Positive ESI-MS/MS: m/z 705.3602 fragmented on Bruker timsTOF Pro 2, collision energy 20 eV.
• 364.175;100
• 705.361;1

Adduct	[2M+Na]+
Formula	C18H23N5O2
Fragments	364.175 C18H23N5NaO2+
